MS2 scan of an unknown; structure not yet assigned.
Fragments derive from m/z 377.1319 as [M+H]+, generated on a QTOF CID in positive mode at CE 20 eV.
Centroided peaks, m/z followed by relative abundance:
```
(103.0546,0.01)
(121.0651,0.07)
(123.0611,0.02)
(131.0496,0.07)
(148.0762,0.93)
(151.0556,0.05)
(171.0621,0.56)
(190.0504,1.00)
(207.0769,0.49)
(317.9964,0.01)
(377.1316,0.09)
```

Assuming [M+H]+, subtracting the adduct gives 377.1319 - 1.0073 = 376.1246 Da for the neutral.
Accurate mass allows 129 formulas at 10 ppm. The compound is C19H18F2N2O4 (+3.1 ppm, 11 rings plus double bonds).
Fragment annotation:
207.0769 C10H11N2O3+, loss of C9H8F2O
190.0504 C10H8NO3+, loss of C9H11F2NO
171.0621 C9H9F2O+, loss of C10H10N2O3
151.0556 C9H8FO+, loss of C10H11FN2O3
148.0762 C9H10NO+, loss of C10H9F2NO3
131.0496 C9H7O+, loss of C10H12F2N2O3
121.0651 C8H9O+, loss of C11H10F2N2O3
Cleaved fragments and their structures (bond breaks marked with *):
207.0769 *NC(=O)c1cccc(N2CCOC2=O)c1
190.0504 *C(=O)c1cccc(N2CCOC2=O)c1
171.0621 *C(C)c1ccccc1OC(F)F
121.0651 *Oc1ccccc1C(*)C
Everything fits N-{1-[2-(difluoromethoxy)phenyl]ethyl}-3-(2-oxo-1,3-oxazolidin-3-yl)benzamide, C19H18F2N2O4, SMILES CC(NC(=O)c1cccc(N2CCOC2=O)c1)c1ccccc1OC(F)F.
